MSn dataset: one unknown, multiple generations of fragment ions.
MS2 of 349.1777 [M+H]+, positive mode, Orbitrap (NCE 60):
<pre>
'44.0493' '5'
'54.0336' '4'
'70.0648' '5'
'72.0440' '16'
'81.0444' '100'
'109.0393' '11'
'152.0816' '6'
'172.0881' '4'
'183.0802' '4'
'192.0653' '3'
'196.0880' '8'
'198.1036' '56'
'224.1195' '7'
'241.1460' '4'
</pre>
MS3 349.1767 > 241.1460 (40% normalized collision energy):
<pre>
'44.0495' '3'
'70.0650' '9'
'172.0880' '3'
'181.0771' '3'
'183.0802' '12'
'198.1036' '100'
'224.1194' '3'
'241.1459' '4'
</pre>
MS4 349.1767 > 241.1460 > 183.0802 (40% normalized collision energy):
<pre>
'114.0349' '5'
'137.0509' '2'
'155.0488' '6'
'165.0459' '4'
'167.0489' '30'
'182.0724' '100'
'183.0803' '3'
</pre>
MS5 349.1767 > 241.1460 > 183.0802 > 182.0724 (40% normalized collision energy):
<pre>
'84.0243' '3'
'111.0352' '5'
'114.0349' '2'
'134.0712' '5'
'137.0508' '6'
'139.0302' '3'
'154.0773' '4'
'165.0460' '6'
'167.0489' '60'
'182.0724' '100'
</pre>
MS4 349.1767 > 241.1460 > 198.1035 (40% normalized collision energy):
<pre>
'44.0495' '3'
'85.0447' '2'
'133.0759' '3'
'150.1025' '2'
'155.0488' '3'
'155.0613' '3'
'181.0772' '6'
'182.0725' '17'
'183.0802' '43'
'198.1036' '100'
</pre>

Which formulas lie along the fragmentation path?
C16H22FN6O2+ -(C5H4N2O)-> C11H18FN4O+ -(C3H8N)-> C8H10FN3O+ -(H)-> C8H9FN3O+
C16H22FN6O2+ -(C5H4N2O)-> C11H18FN4O+ -(C2H5N)-> C9H13FN3O+
{"formula": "C16H21FN6O2", "smiles": "CC(C)c1nc(N2CCN(C(=O)Cn3cccn3)CC2)[nH]c(=O)c1F"}
